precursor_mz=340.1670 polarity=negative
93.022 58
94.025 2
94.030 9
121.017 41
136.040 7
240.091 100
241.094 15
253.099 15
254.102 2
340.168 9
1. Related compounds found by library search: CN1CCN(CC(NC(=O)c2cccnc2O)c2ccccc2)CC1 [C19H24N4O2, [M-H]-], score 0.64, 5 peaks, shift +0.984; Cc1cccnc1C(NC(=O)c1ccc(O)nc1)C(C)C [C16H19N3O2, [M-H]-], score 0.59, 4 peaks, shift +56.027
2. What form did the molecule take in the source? [M-H]-
3. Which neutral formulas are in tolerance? C19H23N3O3 (+1.0 ppm), C9H24FN9O2S (-4.4 ppm), C12H20FN9O2 (+5.5 ppm), C14H29F2N3S2 (-8.3 ppm), C15H19N9O (+8.9 ppm); 42 CHNOPSFCl formulas within 10 ppm
4. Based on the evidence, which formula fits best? C19H23N3O3
5. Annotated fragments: 253.099 C15H13N2O2-, 240.091 C14H12N2O2-, 136.040 C7H6NO2-, 121.017 C6H3NO2-, 94.030 C5H4NO-, 93.022 C5H3NO-
6. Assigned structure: Cc1ccc(C(CN2CCOCC2)NC(=O)c2cccnc2O)cc1
7. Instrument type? Bruker timsTOF Pro 2
8. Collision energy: 40 eV
9. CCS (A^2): 188.8
